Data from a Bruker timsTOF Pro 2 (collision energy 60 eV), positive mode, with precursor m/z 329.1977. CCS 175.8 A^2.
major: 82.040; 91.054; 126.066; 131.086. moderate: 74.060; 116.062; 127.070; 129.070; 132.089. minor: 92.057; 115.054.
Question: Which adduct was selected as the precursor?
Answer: [M+H]+
Question: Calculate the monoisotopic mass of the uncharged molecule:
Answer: 328.1899
Question: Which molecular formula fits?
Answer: C18H24N4O2
Question: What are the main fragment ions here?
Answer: 131.086 C10H11+, 126.066 C5H8N3O+, 116.062 C9H8+, 91.054 C7H7+, 82.040 C3H4N3+
Question: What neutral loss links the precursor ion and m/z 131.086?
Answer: C8H14N4O2
Question: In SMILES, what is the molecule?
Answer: c12ccccc1CCCC2N(CCO)Cc1nnc2n1CCOC2
